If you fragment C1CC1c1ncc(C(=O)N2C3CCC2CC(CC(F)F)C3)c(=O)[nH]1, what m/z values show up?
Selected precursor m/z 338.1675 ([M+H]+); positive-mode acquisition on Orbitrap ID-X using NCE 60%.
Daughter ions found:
Intense (over 30%) | 68.0494 [C4H6N+], 68.9970, 163.0500 [C8H7N2O2+], 176.1246 [C9H16F2N+]
Moderate (5 to 30%) | 67.0541 [C5H7+], 93.0697 [C7H9+], 96.0079, 107.0603 [C6H7N2+], 135.0552 [C7H7N2O+], 159.0978 [C9H13F2+]
Faint (up to 5%) | 70.0286, 80.0493 [C5H6N+], 91.0541 [C7H7+], 111.0603 [C7H8F+], 113.0760 [C7H10F+], 119.0854 [C9H11+], 126.0912 [C7H12NO+], 139.0918 [C9H12F+]
